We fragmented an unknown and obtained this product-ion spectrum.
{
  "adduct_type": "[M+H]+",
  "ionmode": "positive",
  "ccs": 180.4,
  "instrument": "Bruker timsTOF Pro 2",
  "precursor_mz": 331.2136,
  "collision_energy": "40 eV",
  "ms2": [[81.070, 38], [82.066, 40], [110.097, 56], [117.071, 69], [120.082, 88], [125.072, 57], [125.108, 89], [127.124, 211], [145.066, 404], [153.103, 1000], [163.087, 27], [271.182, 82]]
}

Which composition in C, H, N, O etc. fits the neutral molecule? C18H26N4O2
Report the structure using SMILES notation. Cc1ccccc1C(CC(=O)N1C2CCNCC1CC2)NC(N)=O
